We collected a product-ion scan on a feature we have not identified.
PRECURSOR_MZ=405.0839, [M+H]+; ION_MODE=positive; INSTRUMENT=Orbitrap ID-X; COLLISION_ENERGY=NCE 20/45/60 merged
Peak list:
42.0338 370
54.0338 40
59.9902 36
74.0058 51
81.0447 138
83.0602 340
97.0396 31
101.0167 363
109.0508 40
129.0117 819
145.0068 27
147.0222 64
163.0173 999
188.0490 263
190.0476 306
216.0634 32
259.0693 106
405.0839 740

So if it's [M+H]+, the molecule itself is 405.0839 - 1.0073 = 404.0766 Da.
Of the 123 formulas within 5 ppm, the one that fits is C15H15F3N4O4S (0.0 ppm, RDBE 9).
The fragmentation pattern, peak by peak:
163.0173 C4H7N2O3S+, loss of C11H9F3N2O
129.0117 C4H5N2OS+, loss of C11H11F3N2O3
101.0167 C3H5N2S+, loss of C12H11F3N2O4
83.0602 C4H7N2+, loss of C11H9F3N2O4S
42.0338 C2H4N+, loss of C13H12F3N3O4S
Formula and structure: C15H15F3N4O4S; Cn1cnc(S(=O)(=O)NC2CCN(c3cccc(OC(F)(F)F)c3)C2=O)c1
